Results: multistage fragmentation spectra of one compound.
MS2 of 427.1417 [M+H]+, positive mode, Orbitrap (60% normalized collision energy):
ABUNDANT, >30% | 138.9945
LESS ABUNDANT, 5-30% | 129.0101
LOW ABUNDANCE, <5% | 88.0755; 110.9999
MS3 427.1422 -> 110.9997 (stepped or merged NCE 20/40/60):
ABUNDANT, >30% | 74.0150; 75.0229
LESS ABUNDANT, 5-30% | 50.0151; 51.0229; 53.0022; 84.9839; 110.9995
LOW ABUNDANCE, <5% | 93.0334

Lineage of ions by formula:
C23H24ClN2O4+ -(C17H20N2O4)-> C6H4Cl+
Question: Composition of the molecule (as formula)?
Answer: C23H23ClN2O4
Question: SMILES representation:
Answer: COc1ccc2c(c1)c(CC(=O)N1CCOCC1)c(C)n2C(=O)c1ccc(Cl)cc1
